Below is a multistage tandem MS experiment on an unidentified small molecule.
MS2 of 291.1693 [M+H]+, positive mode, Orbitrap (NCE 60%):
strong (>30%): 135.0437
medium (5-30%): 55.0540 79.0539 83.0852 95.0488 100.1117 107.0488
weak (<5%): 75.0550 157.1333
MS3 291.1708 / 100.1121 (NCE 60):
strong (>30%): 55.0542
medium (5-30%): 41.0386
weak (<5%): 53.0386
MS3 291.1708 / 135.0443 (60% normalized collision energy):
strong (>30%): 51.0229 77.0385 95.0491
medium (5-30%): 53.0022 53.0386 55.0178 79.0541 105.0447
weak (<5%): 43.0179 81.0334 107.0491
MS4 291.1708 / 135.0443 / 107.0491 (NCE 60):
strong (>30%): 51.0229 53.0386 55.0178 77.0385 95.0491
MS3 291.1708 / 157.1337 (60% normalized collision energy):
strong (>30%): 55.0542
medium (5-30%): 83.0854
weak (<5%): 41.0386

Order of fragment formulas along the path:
C16H23N2O3+, minus C10H9NO3 gives C6H14N+
C16H23N2O3+, minus C8H16N2O gives C8H7O2+, minus CO gives C7H7O+
C16H23N2O3+, minus C8H6O2 gives C8H17N2O+
Q: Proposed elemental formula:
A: C16H22N2O3
Q: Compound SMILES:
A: Cc1ccc(O)c(C(=O)NCC(=O)NC2CCCCC2)c1
